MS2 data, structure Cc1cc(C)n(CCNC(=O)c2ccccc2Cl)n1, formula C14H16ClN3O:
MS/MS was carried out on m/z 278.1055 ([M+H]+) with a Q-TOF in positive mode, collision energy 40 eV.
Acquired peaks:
+++ (above 30% of base peak) | 138.9952
++ (5-30%) | 111.0000 182.0375
+ (below 5%) | 123.0919
Ion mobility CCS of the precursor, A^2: 161.4
